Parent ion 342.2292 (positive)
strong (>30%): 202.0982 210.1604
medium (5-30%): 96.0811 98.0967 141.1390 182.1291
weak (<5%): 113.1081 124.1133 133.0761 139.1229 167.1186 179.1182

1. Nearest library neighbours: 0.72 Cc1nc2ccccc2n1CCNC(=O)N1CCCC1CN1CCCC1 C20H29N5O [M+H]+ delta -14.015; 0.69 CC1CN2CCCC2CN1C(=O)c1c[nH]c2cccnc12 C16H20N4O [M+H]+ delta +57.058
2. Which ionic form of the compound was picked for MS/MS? [M+H]+
3. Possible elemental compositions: C11H29ClFN9 (+0.2 ppm), C19H27N5O (+1.1 ppm), C12H32N5O4P (+8.0 ppm); 19 CHNOPSFCl formulas within 10 ppm
4. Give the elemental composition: C19H27N5O
5. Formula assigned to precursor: C19H28N5O+
6. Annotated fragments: 210.1604 C11H20N3O+; 202.0982 C11H12N3O+; 141.1390 C8H17N2+
7. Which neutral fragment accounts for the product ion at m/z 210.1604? C8H8N2
8. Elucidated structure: Cc1nc2ccccc2n1CCNC(=O)N1CCC2CCC(C1)N2C
9. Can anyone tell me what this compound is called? 9-methyl-N-[2-(2-methyl-1H-1,3-benzodiazol-1-yl)ethyl]-3,9-diazabicyclo[4.2.1]nonane-3-carboxamide
10. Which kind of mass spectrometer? Bruker timsTOF Pro 2
11. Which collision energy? 40 eV
12. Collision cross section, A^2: 171.1
